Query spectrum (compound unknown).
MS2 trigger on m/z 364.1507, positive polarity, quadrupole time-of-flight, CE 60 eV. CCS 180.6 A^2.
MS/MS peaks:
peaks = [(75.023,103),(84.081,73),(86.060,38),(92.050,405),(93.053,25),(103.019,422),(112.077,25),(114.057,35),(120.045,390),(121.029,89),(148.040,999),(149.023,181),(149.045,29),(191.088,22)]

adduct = [M+H]+
formula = C17H21N3O6
smiles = CC(=O)N(CC(=O)O)CC1CN(C(=O)c2cccc(C(N)=O)c2)CCO1
name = 2-(N-{[4-(3-carbamoylbenzoyl)morpholin-2-yl]methyl}acetamido)acetic acid
